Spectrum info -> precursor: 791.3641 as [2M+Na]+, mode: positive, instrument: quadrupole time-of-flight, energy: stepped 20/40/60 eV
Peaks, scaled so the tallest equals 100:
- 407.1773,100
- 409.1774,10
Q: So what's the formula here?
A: C22H28N2O2S
Q: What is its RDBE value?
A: 10
